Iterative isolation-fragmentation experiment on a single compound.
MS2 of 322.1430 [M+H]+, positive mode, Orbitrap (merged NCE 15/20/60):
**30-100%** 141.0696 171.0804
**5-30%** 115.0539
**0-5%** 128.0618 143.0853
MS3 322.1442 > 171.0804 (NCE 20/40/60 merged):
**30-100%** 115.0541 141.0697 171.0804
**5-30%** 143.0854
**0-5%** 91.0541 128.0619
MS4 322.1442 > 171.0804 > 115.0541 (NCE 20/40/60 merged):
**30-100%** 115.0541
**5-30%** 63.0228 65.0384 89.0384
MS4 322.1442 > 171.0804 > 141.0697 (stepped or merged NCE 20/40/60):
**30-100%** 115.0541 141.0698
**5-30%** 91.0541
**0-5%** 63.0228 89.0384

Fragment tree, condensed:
C20H20NO3+ -(C8H9NO2)-> C12H11O+ -(C3H4O)-> C9H7+
C20H20NO3+ -(C8H9NO2)-> C12H11O+ -(CH2O)-> C11H9+
Formula: C20H19NO3
Name: 4-({[(2-methoxy-1-naphthyl)methyl]amino}methyl)benzoic acid
Smiles: COc1ccc2ccccc2c1CNCc1ccc(C(=O)O)cc1
